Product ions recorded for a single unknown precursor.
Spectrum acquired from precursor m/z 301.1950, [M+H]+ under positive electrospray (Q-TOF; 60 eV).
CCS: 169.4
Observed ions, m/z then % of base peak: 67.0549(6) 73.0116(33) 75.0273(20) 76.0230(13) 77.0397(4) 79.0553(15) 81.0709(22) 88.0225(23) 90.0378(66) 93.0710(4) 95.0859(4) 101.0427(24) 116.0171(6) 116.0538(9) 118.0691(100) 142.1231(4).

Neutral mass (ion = [M+H]+): 301.1950 - 1.0073 = 300.1877 Da.
We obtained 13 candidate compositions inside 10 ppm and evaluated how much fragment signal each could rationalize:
C15H28N2O2S +1.9 ppm, 96%
C8H25FN8OS +7.1 ppm, 86%
C15H25FN2O3 +9.3 ppm, 17%
Result: C15H28N2O2S explains the most MS/MS signal at +1.9 ppm, RDBE 3.
Breaking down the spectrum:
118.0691 C5H12NS+, loss of C10H17NO2
101.0427 C5H9S+, loss of C10H20N2O2
90.0378 C3H8NS+, loss of C12H21NO2
88.0225 C3H6NS+, loss of C12H23NO2
73.0116 C3H5S+, loss of C12H24N2O2
Bond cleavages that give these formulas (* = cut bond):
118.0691 *N1CCCSCC1
101.0427 *CCCSCC*
We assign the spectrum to N-{[2-(propan-2-yl)oxan-3-yl]methyl}-1,4-thiazepane-4-carboxamide, formula C15H28N2O2S, SMILES CC(C)C1OCCCC1CNC(=O)N1CCCSCC1.
